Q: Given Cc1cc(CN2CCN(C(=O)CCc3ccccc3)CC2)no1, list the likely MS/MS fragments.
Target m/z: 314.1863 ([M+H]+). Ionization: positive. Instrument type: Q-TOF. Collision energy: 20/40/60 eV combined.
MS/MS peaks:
strong (>30%): 314.1866 [C18H24N3O2+] 182.1299 [C9H16N3O+] 99.0923 [C5H11N2+]
medium (5-30%): 231.1499 [C14H19N2O+] 105.0705 [C8H9+] 91.0548 [C7H7+]
weak (<5%): 271.1453 [C16H19N2O2+] 202.1233 [C13H16NO+] 176.1079 [C11H14NO+] 103.0547 [C8H7+] 79.0548 [C6H7+] 77.0392 [C6H5+]
CCS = 172.7
